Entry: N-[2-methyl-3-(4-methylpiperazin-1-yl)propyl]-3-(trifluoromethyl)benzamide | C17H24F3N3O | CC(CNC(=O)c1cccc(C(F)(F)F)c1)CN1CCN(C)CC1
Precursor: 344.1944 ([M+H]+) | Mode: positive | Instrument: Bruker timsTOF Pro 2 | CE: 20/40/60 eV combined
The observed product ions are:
mz,intensity,formula
129.103,28,C6H13N2O+
145.026,243,C7H4F3+
173.021,999,C8H4F3O+
190.053,24,
244.094,265,C12H13F3NO+
246.101,27,
344.195,829,C17H25F3N3O+
Ion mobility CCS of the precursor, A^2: 180.5
